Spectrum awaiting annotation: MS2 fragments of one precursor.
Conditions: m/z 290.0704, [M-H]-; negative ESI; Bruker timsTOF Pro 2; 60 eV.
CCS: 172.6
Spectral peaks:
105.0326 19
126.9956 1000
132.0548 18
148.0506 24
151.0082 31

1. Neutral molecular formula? C14H14ClN3O2
2. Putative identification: 2-(4-chlorophenoxy)-N-(3-cyclopropyl-1H-pyrazol-5-yl)acetamide
3. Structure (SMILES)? O=C(COc1ccc(Cl)cc1)Nc1cc(C2CC2)n[nH]1
